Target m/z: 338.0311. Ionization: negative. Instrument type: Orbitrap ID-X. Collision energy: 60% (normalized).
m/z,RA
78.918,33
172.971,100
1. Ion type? [M-H]-
2. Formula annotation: C14H15BrFN3O
3. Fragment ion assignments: 78.918 Br-
4. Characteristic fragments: 78.918 = bromide
5. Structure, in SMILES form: Cc1nn(CCC(=O)Nc2ccc(F)cc2)c(C)c1Br
